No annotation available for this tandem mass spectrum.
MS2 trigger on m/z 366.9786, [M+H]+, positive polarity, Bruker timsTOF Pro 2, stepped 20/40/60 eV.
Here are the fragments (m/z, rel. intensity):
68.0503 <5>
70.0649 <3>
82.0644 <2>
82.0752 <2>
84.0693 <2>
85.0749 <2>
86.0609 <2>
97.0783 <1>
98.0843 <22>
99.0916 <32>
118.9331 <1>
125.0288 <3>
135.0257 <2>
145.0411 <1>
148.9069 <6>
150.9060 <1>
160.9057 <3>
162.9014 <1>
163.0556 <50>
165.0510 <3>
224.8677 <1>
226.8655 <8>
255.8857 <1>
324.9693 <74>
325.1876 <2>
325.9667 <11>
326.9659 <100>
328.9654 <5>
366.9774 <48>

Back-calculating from [M+H]+, 366.9786 - 1.0073 yields a neutral mass of 365.9713 Da.
Allowing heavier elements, C11H15BrN2O3S2 fits at +1.6 ppm (RDBE 5).
Proposed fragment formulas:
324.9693 C9H14BrN2O2S2+, loss of ketene (C2H2O)
160.9057 C4H2BrS+, loss of C7H14N2O3S
99.0916 C5H11N2+, loss of C6H5BrO3S2
98.0843 C5H10N2+, loss of C6H6BrO3S2
70.0649 C4H8N+, loss of C7H8BrNO3S2
68.0503 C4H6N+, loss of C7H10BrNO3S2
Fragment-to-structure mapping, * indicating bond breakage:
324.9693 *N1CCCN(S(=O)(=O)c2ccc(Br)s2)CC1
160.9057 *c1ccc(Br)s1
99.0916 *N1CCCN(*)CC1
98.0843 *N1CCCN(*)CC1
All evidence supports C11H15BrN2O3S2 with the connectivity CC(=O)N1CCCN(S(=O)(=O)c2ccc(Br)s2)CC1.
